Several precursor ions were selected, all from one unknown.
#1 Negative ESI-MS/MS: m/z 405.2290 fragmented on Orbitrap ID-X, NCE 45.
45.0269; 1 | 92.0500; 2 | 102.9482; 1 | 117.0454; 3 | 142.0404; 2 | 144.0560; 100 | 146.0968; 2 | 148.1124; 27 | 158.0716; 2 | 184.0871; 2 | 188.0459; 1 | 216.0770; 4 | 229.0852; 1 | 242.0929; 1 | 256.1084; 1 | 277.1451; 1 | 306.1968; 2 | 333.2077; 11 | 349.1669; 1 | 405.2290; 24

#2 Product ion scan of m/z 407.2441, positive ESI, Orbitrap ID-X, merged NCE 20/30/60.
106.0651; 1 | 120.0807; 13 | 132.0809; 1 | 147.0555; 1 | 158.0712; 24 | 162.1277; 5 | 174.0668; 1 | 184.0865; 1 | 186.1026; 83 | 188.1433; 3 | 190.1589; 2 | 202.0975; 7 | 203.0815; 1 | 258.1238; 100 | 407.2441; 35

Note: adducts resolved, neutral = 406.2363 from 405.2290 as [M-H]-, 406.2368 from 407.2441 as [M+H]+.
Formula	C24H30N4O2
Fragments	from the [M-H]- precursor, 333.2077 C21H25N4-; 216.0770 C11H10N3O2-; 148.1124 C10H14N-; 144.0560 C8H6N3-
Smiles	CCCCN(CCCNc1nc(C(=O)OCC)nc2ccccc12)c1ccccc1
